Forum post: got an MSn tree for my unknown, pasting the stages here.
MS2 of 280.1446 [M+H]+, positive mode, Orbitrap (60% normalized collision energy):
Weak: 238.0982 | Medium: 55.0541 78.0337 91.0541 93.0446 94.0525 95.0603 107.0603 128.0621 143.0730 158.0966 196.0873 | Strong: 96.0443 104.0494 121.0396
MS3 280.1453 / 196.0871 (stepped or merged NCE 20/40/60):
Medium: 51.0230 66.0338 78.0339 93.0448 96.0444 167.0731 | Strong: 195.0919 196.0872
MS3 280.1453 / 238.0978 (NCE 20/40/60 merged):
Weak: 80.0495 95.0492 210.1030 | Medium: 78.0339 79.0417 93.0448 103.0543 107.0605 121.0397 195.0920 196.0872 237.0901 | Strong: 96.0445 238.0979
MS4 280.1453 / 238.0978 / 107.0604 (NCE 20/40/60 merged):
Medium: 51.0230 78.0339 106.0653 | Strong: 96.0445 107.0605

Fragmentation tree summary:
C17H18N3O+, minus C3H6 gives C14H12N3O+, minus C8H5NO gives C6H7N2+
- Elemental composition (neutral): C17H17N3O
- Identify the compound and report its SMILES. CCCc1c(-c2ccccc2)[nH]n(-c2ccccn2)c1=O
